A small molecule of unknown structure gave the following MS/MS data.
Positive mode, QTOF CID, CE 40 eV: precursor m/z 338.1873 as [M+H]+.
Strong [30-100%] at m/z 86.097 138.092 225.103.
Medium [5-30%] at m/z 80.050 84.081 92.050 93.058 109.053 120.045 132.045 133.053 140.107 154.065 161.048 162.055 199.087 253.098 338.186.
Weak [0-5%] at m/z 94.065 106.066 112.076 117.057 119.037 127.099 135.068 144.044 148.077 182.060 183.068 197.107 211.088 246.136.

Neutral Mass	337.1790
Formula	C20H23N3O2
Rdbe	11
Name	2-(piperidine-1-carbonyl)-4-[(pyridin-2-yl)methyl]-3,4-dihydro-2H-1,4-benzoxazine
Smiles	O=C(C1CN(Cc2ccccn2)c2ccccc2O1)N1CCCCC1
